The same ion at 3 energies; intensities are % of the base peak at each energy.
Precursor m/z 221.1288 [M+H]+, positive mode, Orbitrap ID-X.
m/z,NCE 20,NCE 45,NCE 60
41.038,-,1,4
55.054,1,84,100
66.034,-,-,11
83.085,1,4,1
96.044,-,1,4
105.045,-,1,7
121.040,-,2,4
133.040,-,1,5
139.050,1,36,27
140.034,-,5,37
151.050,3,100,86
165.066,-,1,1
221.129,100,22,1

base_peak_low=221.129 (C12H17N2O2+); base_peak_high=55.054 (C4H7+)
Assign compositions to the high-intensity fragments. 151.050 C7H7N2O2+, 139.050 C6H7N2O2+, 55.054 C4H7+. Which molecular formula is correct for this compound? C12H16N2O2. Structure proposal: CC1CCCCN1c1cc(C(=O)O)ccn1.
